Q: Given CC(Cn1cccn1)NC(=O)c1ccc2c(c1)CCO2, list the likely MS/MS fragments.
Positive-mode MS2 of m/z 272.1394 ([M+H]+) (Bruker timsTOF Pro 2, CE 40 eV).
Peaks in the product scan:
Mz:91.0548 I:10.3 / Mz:119.0495 I:9.8 / Mz:147.0447 I:100.0 / Mz:204.1025 I:7.4
